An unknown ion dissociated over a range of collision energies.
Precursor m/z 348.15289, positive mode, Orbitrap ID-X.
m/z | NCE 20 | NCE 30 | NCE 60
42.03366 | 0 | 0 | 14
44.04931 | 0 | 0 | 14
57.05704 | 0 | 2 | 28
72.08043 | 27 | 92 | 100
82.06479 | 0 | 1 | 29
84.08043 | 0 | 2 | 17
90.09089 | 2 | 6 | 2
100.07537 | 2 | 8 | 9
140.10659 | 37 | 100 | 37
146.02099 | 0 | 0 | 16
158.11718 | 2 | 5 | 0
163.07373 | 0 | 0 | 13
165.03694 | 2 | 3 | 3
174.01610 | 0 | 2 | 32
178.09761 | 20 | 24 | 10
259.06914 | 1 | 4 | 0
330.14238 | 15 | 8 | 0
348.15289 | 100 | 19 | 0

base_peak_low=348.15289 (C15H21F3N3O3+); base_peak_high=72.08043 (C4H10N+)
{"adduct": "[M+H]+", "formula": "C15H20F3N3O3", "smiles": "C(=O)(NCC1(CO)COCC(C)N1C)c1ccnc(C(F)(F)F)c1"}
